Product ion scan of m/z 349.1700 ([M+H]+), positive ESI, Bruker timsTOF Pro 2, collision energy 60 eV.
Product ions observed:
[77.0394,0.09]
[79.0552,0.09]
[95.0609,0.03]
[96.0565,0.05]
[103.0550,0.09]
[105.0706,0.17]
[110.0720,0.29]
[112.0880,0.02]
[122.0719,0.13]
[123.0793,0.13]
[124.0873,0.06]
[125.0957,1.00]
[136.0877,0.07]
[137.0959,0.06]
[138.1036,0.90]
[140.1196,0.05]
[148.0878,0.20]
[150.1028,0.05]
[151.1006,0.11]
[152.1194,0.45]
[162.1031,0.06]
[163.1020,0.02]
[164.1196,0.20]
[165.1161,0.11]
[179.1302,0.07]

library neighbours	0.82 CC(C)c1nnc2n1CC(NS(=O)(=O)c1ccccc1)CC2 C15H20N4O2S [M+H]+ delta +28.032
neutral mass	348.1620
candidate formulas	C10H24N10S2 (+0.1 ppm), C9H26ClFN8OS (+1.3 ppm), C17H24N4O2S (+2.1 ppm), C14H26Cl2N6 (+9.0 ppm); 57 CHNOPSFCl formulas within 10 ppm
formula	C17H24N4O2S
fragments	164.1196 C9H14N3+, 152.1194 C8H14N3+, 148.0878 C8H10N3+, 138.1036 C7H12N3+, 122.0719 C6H8N3+, 110.0720 C5H8N3+, 105.0706 C8H9+, 103.0550 C8H7+
groups	sulfonamide; benzene ring
smiles	CCc1ccccc1S(=O)(=O)NC1CCc2nc(C(C)C)nn2C1
